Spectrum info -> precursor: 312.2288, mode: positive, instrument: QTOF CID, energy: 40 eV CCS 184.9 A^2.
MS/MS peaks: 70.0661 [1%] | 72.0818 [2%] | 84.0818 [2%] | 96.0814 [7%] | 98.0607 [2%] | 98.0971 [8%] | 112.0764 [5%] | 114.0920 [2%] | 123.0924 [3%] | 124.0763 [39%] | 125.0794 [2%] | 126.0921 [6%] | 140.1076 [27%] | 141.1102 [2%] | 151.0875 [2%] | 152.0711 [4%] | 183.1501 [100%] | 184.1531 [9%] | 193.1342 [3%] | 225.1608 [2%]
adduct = [M+H]+
formula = C16H29N3O3
groups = amide; tertiary amine; piperidine
smiles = CCCNC(=O)C1CCCN(CC(=O)NC2CCOCC2)C1
name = 1-{[(oxan-4-yl)carbamoyl]methyl}-N-propylpiperidine-3-carboxamide
